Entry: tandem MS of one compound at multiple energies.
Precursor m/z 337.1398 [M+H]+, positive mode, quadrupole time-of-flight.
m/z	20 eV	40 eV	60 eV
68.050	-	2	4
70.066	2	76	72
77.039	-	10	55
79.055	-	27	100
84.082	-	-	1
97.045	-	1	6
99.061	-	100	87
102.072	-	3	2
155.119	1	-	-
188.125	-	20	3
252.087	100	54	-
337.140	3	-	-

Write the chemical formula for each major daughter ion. 252.087 C10H16F2NO2S+, 99.061 C6H8F+, 70.066 C4H8N+. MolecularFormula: C14H22F2N2O3S. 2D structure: O=C(NC1CC1)C1CCCN1S(=O)(=O)CC1CCCC1(F)F.
